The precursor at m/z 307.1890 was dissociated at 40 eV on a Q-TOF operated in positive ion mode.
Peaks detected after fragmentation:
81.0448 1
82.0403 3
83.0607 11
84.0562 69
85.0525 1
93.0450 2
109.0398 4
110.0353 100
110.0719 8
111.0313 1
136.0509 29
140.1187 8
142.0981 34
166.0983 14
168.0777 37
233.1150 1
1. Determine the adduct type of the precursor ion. [M+H]+
2. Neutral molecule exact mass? 306.1804
3. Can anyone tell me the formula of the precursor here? C14H23N6O2+
4. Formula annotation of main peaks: 168.0777 C7H10N3O2+; 110.0353 C4H4N3O+; 84.0562 C3H6N3+
5. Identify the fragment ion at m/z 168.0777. C7H10N3O2+
6. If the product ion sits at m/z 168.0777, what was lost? C7H13N3
7. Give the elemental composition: C14H22N6O2
8. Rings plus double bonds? 7
9. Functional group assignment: methoxy; urea; pyrazole
10. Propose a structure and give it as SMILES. CC(C)Cn1nccc1NC(=O)Nc1cnn(CCOC)c1
